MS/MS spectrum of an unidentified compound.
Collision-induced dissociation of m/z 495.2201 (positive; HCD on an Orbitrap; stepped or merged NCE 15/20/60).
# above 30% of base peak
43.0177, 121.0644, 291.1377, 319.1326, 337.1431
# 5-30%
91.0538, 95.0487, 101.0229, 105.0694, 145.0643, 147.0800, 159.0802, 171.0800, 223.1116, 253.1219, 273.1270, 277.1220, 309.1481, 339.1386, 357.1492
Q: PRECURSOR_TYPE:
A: [M+H]+
Q: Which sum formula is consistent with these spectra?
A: C26H32F2O7
Q: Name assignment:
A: fluocinonide
Q: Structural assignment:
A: CC(=O)OCC(=O)C12OC(C)(C)OC1CC1C3CC(F)C4=CC(=O)C=CC4(C)C3(F)C(O)CC12C
